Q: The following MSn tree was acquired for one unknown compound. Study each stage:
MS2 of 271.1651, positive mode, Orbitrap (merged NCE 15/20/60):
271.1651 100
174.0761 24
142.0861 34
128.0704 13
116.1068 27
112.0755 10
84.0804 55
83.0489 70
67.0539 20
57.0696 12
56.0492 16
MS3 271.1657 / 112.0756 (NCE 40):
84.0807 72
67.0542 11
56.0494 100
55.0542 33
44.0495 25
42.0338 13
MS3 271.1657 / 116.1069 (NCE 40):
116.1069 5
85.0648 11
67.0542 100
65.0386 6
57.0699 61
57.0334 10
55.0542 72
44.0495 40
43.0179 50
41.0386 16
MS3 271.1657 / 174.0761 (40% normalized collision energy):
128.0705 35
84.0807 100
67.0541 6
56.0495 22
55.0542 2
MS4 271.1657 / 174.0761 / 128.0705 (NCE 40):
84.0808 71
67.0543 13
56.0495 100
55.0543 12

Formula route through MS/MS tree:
C13H23N2O4+, minus C7H13NO3 gives C6H10NO+
C13H23N2O4+, minus C7H9NO3 gives C6H14NO+
ADDUCT	[M+H]+
FORMULA	C13H22N2O4
SMILES	CN(C(=O)N1CCCC(C(=O)O)C1)C1CCOCC1
